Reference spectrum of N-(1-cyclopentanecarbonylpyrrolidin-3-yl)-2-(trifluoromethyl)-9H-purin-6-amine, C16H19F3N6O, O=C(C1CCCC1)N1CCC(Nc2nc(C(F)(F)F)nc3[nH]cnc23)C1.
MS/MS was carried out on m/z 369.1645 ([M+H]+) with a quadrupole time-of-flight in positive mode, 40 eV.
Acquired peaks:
Large (30-100%): m/z 273.107
Medium (5-30%): m/z 69.070 204.050 228.050 244.082 245.077 256.081
Small (0-5%): m/z 70.066
Collision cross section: 177.2
